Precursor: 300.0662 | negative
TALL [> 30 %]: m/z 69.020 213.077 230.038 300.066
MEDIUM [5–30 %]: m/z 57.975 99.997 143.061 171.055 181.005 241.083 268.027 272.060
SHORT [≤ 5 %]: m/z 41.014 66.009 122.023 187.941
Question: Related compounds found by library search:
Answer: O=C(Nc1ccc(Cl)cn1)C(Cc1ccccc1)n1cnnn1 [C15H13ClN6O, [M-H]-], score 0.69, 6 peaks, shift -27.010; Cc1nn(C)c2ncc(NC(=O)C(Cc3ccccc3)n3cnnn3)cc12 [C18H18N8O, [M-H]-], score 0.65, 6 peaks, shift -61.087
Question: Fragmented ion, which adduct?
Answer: [M-H]-
Question: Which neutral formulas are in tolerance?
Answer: C19H11NO3 (-1.4 ppm), C11H13ClFN5O2 (-2.3 ppm), C12H11N7OS (-3.7 ppm); 26 CHNOPSFCl formulas within 5 ppm
Question: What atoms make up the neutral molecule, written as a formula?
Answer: C12H11N7OS
Question: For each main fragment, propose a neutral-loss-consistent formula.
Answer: 230.038 C11H8N3OS-, 99.997 C2H2N3S-, 69.020 CHN4-
Question: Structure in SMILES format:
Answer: O=C(Nc1nncs1)C(Cc1ccccc1)n1cnnn1
Question: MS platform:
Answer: Orbitrap ID-X
Question: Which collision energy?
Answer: NCE 20%
